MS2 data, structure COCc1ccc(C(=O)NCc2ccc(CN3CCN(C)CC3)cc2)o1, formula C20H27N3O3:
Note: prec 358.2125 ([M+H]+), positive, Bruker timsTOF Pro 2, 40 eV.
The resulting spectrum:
**S (over 30%)** 139.0399, 258.1129, 148.0771, 111.0450
**M (5 to 30%)** 81.0336, 109.0295, 119.0862, 201.0925, 99.0925, 123.0083, 83.0494, 226.0832, 171.0819, 118.0662, 198.0899
**W (up to 5%)** 170.0727
